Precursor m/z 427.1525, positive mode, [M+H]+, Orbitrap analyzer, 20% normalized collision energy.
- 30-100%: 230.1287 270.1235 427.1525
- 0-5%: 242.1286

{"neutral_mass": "426.1459", "precursor_ion": "C22H24ClN4O3+", "fragments": "270.1235 C15H16N3O2+; 242.1286 C14H16N3O+; 230.1287 C13H16N3O+", "formula": "C22H23ClN4O3", "smiles": "COc1ccc(NC(=O)Cn2c(Nc3cc(C)cc(C)c3)nc(C)cc2=O)cc1Cl"}
